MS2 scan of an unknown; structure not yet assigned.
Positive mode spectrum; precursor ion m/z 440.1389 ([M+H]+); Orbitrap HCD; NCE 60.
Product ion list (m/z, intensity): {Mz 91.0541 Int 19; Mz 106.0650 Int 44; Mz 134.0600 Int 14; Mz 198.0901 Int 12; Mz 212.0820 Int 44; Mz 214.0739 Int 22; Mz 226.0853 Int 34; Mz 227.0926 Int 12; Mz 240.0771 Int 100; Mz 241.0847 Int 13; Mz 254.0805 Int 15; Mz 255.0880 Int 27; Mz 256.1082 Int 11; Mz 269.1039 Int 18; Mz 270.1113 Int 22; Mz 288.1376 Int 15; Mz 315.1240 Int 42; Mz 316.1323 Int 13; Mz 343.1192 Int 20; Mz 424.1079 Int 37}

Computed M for [M+H]+: 440.1389 - 1.0073 = 439.1316
116 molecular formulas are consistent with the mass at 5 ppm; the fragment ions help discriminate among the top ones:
C19H15F2N9O2 -0.1 ppm, 100%
C21H21N5O4S +0.5 ppm, 100%
C21H18F5N3O2 -0.7 ppm, 100%
C20H19FN7O2P -1.3 ppm, 100%
Equal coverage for C21H21N5O4S and C19H15F2N9O2 in the MS/MS; the formula we report is C21H21N5O4S (+0.5 ppm, RDBE 14).
Subformula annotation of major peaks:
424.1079 C20H18N5O4S+, loss of CH4
315.1240 C19H15N4O+, loss of C2H7NO3S
240.0771 C13H10N3O2+, loss of C8H12N2O2S
212.0820 C12H10N3O+, loss of C9H12N2O3S
106.0650 C7H8N+, loss of C14H14N4O4S
So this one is IRAK inhibitor 3, C21H21N5O4S, with SMILES COc1ccc(-c2cnc3ccc(NCc4ccc(S(N)(=O)=O)cc4)nn23)cc1OC.
